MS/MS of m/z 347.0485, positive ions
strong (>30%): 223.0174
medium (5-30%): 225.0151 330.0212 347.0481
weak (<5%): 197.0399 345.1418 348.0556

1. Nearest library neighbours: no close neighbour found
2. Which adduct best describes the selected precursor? [M+H]+
3. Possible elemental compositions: C19H7F5O (-1.4 ppm), C11H14N4O5S2 (+1.9 ppm), C11H17ClF2N2O2S2 (+7.0 ppm), C15H10N2O8 (-7.2 ppm); 133 CHNOPSFCl formulas within 10 ppm
4. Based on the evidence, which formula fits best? C11H14N4O5S2
5. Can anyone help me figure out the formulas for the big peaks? 330.0212 C11H12N3O5S2+; 223.0174 C9H7N2O3S+
6. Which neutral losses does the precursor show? H3N (ammonia) to 330.0212
7. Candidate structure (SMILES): C(=O)(NCCS(N)(=O)=O)c1nc(S(C)(=O)=O)n2ccccc12
8. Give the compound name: 3-methanesulfonyl-N-(2-sulfamoylethyl)imidazo[1,5-a]pyridine-1-carboxamide
9. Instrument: Bruker timsTOF Pro 2
10. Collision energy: 20 eV
11. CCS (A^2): 176.9
